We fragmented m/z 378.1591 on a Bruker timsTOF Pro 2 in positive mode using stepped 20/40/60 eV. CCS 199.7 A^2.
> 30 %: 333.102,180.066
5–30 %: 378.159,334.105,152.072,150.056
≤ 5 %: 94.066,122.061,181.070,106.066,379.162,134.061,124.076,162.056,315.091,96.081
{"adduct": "[M+H]+", "formula": "C19H24ClN3O3", "rdbe": "9", "groups": "amide; tertiary amine; benzene ring; aryl chloride", "smiles": "CN(C)C(CNC(=O)c1coc(C2CCOCC2)n1)c1ccc(Cl)cc1"}
